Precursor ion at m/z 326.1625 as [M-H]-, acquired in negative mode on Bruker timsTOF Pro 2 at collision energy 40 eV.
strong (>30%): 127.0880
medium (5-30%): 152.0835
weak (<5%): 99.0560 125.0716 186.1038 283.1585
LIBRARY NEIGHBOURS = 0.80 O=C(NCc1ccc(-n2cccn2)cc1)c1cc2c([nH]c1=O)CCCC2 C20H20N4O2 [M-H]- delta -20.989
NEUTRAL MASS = 327.1695
FORMULA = C17H21N5O2
FRAGMENTS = 283.1585 C16H19N4O-; 186.1038 C11H12N3-; 152.0835 C7H10N3O-; 127.0880 C6H11N2O-
RDBE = 10
SMILES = c1ccccc1-c1cc(CN(C)C(=O)C2CCCN2C(N)=O)n[nH]1
